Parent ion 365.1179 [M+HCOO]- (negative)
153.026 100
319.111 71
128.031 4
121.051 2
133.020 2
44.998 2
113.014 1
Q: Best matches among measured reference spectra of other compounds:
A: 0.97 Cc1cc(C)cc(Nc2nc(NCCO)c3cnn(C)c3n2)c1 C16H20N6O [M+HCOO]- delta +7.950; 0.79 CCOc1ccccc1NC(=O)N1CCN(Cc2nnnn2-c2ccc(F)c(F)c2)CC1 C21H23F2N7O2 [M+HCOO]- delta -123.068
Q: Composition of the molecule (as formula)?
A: C14H14F2N6O
Q: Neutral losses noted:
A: CH2O2 (formic acid from the adduct) to 319.111
Q: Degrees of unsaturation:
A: 10
Q: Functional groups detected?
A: alcohol; aniline nitrogen; benzene ring; pyrazole; pyrimidine; aryl fluoride
Q: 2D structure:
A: Cn1ncc2c(NCCO)nc(Nc3ccc(F)c(F)c3)nc21
Q: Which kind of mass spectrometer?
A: Orbitrap ID-X
Q: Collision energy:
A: merged NCE 15/20/60
